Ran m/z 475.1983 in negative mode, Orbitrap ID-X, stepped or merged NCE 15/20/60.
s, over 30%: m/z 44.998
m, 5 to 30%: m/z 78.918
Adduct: [M+HCOO]-
Formula: C25H26N4O3
Rdbe: 15
Smiles: COc1cccc(N2CC(C(=O)N3CCC(c4ccc5cccnc5n4)CC3)CC2=O)c1
